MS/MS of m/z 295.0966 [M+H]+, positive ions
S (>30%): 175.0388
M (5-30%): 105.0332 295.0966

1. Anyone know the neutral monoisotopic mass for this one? 294.0892
2. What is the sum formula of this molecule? C18H14O4
3. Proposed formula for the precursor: C18H15O4+
4. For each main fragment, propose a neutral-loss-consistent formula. 175.0388 C10H7O3+, 105.0332 C7H5O+
5. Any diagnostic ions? 105.0332 = benzoyl
6. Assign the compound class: Phenylpropanoids and polyketides / Linear 1,3-diarylpropanoids
7. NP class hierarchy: Shikimates and Phenylpropanoids > Flavonoids > Chalcones
8. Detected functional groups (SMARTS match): ketone, methoxy, benzene ring, furan
9. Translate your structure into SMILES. COc1c(C(=O)CC(=O)c2ccccc2)ccc2occc12
10. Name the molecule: Pongamol
11. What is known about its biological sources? Pongamia pinnata, Tephrosia purpurea, Tephrosia falciformis and 4 more
12. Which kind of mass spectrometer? Orbitrap ID-X
13. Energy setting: NCE 20%
